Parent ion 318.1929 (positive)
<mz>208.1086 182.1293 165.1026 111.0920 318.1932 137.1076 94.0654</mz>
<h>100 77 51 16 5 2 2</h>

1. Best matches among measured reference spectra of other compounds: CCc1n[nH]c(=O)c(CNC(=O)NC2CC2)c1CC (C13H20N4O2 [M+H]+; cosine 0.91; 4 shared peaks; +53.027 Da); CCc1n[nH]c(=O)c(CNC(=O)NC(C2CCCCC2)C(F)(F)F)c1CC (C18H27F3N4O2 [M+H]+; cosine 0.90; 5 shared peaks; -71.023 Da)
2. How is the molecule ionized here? [M+H]+
3. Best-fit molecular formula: C16H23N5O2
4. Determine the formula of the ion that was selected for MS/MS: C16H24N5O2+
5. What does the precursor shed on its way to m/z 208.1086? C6H10N2
6. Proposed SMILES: c1ccn(CCNC(=O)NCc2c(CC)c(CC)n[nH]c2=O)c1
7. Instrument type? Bruker timsTOF Pro 2
8. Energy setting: 20 eV
9. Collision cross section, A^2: 171.1
